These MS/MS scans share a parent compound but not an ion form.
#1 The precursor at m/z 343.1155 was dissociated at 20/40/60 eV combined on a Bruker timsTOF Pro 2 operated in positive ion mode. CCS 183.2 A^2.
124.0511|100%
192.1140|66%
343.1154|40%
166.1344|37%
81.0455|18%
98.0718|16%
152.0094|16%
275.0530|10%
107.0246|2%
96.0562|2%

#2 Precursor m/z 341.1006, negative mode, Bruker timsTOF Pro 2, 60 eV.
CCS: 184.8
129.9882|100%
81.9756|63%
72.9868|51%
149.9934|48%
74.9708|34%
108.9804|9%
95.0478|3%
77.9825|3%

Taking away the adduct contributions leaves 342.1082 from 343.1155 as [M+H]+; 342.1079 from 341.1006 as [M-H]-.
{"formula": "C13H16F2N6OS", "fragments": "from the [M-H]- precursor, 149.9934 C3H2F2N3S-, 129.9882 C3HFN3S-", "smiles": "Cc1c(NC(=O)Nc2nnc(C(F)F)s2)cnn1C1CCCC1", "name": "3-(1-cyclopentyl-5-methyl-1H-pyrazol-4-yl)-1-[5-(difluoromethyl)-1,3,4-thiadiazol-2-yl]urea"}
